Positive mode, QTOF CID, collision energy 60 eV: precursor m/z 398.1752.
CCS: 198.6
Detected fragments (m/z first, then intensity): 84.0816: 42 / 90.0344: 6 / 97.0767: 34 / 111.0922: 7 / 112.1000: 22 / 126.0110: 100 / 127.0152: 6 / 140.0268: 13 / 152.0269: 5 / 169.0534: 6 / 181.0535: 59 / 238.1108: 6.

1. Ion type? [M+H]+
2. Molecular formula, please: C21H24ClN5O
3. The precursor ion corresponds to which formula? C21H25ClN5O+
4. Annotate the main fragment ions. 181.0535 C9H10ClN2+; 126.0110 C6H5ClN+; 112.1000 C6H12N2+; 97.0767 C5H9N2+; 84.0816 C5H10N+
5. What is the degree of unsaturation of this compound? 12
6. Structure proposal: c1(-c2noc(C(C)N3CCN(Cc4ccncc4Cl)CC3)n2)ccc(C)cc1
